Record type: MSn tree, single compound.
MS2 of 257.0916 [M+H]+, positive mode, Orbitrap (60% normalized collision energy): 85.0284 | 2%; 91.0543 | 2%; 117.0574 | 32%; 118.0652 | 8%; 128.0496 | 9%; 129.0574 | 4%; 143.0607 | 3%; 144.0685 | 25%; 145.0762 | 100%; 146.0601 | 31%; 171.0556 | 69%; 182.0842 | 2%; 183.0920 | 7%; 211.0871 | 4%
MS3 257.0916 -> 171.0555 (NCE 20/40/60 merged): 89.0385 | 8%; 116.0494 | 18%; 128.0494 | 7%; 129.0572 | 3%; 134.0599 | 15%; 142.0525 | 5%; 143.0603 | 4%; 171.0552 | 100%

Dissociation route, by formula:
C14H13N2O3+ -(C4H6O2)-> C10H7N2O+
Q: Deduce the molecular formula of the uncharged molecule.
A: C14H12N2O3
Q: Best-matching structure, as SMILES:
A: O=C(O)C1CC1C(=O)Nc1ccc2ncccc2c1
